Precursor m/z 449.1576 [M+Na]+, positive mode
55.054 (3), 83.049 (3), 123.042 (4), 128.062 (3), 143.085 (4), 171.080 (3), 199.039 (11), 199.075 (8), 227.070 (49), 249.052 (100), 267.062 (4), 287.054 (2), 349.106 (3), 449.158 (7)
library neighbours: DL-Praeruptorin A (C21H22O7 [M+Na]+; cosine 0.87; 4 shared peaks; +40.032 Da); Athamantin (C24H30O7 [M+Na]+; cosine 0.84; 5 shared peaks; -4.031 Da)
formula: C24H26O7
precursor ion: C24H26NaO7+
class: Phenylpropanoids and polyketides > Coumarins and derivatives > Furanocoumarins
smiles: CC=C(C)C(=O)OC1c2c(ccc3ccc(=O)oc23)OC1C(C)(C)OC(=O)C=C(C)C
name: 3'-Angeloyloxy-4'-senecioyloxy-2',3'-dihydrooroselol
instrument: Orbitrap ID-X
collision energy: stepped or merged NCE 20/30/60
